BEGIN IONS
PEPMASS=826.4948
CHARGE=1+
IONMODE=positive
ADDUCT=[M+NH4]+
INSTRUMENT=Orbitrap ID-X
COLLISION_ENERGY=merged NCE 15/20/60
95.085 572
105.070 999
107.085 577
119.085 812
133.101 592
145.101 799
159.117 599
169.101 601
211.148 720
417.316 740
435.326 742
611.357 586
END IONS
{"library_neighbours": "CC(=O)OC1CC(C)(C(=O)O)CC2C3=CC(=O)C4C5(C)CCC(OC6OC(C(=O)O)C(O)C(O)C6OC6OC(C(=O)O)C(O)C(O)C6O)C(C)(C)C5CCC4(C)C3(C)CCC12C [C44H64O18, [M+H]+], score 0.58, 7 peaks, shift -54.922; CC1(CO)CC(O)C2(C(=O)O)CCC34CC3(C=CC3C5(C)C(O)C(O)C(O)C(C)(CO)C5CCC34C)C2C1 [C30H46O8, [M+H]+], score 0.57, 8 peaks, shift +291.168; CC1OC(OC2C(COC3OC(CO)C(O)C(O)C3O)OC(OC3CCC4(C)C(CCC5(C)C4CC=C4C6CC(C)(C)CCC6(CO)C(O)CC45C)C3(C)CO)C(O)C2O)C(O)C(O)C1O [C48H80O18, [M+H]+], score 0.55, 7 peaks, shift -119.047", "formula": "C43H68O14", "precursor_ion": "C43H72NO14+", "class": "Prenol lipids / Terpene glycosides", "np_class": "Terpenoids / Triterpenoids", "name": "Gymnemic acid II", "smiles": "CCC(C)C(=O)OC1C(O)C2(COC(C)=O)C(O)CC3(C)C(=CCC4C5(C)CCC(OC6OC(C(=O)O)C(O)C(O)C6O)C(C)(CO)C5CCC43C)C2CC1(C)C", "main_family": "Apocynaceae"}
